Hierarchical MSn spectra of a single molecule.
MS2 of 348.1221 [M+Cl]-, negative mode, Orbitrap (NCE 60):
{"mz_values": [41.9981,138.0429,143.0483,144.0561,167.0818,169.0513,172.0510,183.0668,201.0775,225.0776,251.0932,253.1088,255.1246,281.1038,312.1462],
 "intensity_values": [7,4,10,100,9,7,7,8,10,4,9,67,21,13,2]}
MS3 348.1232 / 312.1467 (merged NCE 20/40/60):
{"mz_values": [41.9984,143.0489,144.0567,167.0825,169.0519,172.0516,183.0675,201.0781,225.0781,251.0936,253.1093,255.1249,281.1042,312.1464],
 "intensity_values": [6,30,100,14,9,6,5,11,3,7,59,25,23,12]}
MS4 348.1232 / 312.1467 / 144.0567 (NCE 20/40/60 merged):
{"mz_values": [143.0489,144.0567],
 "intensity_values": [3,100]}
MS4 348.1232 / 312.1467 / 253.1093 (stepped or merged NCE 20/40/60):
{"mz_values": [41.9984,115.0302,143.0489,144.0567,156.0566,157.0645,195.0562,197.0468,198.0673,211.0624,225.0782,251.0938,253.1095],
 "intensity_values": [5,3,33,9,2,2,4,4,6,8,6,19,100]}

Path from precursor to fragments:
C16H19ClN5O2-, minus ClH gives C16H18N5O2-, minus C8H12N2O2 gives C8H6N3-
C16H19ClN5O2-, minus ClH gives C16H18N5O2-, minus C2H5NO gives C14H13N4O-
Q: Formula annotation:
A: C16H19N5O2
Q: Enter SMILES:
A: CNC(=O)C1CCCCN1C(=O)c1cccc(-c2ncn[nH]2)c1
